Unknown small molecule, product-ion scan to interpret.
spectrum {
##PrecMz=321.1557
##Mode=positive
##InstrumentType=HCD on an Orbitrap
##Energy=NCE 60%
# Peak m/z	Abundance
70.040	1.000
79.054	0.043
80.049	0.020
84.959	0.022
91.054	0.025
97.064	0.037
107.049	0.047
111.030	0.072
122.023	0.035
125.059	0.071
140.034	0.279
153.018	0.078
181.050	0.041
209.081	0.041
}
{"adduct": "[M+H]+", "formula": "C15H20N4O4", "smiles": "CCOc1cc(C(=O)Nn2cnnc2)cc(OCC)c1OCC"}
